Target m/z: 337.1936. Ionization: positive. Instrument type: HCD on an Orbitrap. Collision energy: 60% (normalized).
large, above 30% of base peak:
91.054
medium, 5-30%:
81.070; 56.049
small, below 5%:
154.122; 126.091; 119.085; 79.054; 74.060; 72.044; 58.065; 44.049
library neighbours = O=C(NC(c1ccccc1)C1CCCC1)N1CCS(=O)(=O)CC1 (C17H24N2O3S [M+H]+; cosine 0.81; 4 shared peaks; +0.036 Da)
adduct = [M+H]+
formula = C18H28N2O2S
smiles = CN=S1(=O)CCC2(CC1)CN(CC(C)c1ccccc1)CCO2
